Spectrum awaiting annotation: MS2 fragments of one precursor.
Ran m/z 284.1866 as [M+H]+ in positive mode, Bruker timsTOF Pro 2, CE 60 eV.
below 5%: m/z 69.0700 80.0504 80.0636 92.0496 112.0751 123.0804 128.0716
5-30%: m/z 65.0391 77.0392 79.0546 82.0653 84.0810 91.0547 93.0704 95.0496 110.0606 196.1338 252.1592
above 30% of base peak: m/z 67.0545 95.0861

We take [M+H]+, so the intact neutral weighs 284.1866 - 1.0073 = 283.1793 Da.
My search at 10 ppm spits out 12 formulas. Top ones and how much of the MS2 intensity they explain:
C16H21N5 -1.3 ppm, 85%
C15H25NO4 +3.4 ppm, 99%
C13H22FN5O -5.4 ppm, 98%
C15H26ClN3 -7.8 ppm, 84%
Note: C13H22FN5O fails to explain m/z 128.0716, but C15H25NO4 accounts for it as C6H10NO2+.
Highest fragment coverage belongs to C15H25NO4, which deviates by +3.4 ppm and has RDBE 4.
Sub-formulas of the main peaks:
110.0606 C6H8NO+, loss of C9H18O3
95.0861 C7H11+, loss of C8H15NO4
93.0704 C7H9+, loss of C8H17NO4
84.0810 C5H10N+, loss of C10H16O4; tetrahydropyridinium (piperidine type)
67.0545 C5H7+, loss of C10H19NO4
Substructure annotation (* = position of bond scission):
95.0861 *CCC1(*)CCCC1
93.0704 *CCC1(*)CCCC1
84.0810 *C1CCN(*)CC1
67.0545 *C1(*)CCCC1
Result: 1-[1-(2-methoxyethyl)cyclopentanecarbonyl]piperidine-4-carboxylic acid | C15H25NO4 | COCCC1(C(=O)N2CCC(C(=O)O)CC2)CCCC1
